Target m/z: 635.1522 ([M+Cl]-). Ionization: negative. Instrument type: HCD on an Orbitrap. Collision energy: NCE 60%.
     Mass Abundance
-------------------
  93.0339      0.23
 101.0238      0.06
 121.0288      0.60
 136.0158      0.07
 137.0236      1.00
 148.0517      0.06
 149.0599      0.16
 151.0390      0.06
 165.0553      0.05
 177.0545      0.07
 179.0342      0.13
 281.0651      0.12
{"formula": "C30H32O13", "class": "Lipids and lipid-like molecules / Prenol lipids", "np_class": "Terpenoids; Monoterpenoids; Pinane monoterpenoids", "smiles": "CC12CC3(O)OC(O1)C1(COC(=O)c4ccccc4)C3CC21OC1OC(COC(=O)c2ccc(O)cc2)C(O)C(O)C1O", "name": "mudanpioside C"}
